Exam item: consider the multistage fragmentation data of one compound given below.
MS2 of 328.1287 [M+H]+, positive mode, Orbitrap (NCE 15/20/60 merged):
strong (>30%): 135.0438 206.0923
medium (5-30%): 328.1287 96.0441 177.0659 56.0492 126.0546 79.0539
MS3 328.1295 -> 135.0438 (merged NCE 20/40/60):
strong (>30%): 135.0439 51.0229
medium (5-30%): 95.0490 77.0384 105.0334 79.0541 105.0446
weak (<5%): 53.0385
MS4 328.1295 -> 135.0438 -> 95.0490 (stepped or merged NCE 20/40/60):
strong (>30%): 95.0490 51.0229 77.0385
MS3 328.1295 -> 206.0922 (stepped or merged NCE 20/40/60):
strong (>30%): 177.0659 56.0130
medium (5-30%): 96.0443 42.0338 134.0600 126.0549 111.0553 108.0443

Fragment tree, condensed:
C17H18N3O4+ -(C9H11N3O2)-> C8H7O2+ -(C2O)-> C6H7O+
C17H18N3O4+ -(C7H6O2)-> C10H12N3O2+
Question: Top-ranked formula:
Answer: C17H17N3O4
Question: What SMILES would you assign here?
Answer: O=C(NCc1ccc2c(c1)OCO2)N1CC(Oc2cccnc2)C1
